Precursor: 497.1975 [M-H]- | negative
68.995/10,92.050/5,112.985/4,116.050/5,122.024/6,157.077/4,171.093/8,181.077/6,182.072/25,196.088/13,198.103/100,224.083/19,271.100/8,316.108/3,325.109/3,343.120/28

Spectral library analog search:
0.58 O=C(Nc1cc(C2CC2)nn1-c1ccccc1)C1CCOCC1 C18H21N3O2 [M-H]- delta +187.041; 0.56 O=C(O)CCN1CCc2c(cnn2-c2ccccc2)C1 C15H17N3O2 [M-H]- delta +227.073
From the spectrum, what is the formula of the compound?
C32H26N4O2
Candidate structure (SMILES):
Cc1nc2c([nH]1)CCN(C(=O)c1ccc(NC(=O)c3ccccc3-c3ccccc3)cc1)c1ccccc1-2
What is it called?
Conivaptan
Instrument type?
Orbitrap ID-X
Energy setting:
NCE 60%
